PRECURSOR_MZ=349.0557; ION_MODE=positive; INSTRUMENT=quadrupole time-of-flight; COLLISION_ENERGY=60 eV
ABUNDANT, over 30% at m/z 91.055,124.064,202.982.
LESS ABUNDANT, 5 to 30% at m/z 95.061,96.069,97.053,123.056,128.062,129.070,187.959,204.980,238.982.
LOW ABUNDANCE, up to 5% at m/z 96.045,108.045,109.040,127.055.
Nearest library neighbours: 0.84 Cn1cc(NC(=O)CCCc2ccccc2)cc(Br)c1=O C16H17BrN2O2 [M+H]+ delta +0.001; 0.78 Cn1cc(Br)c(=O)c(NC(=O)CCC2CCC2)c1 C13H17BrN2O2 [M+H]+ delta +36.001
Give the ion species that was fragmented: [M+H]+
Assigned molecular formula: C16H17BrN2O2
What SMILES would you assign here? Cn1cc(Br)c(=O)c(NC(=O)CCCc2ccccc2)c1
